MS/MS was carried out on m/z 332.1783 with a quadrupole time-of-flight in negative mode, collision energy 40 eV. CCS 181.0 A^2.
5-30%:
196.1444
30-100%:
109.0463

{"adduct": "[M-H]-", "formula": "C18H24FN3O2", "smiles": "CC1(C)C2CN(C(=O)NCCNC(=O)Cc3cccc(F)c3)CC21"}
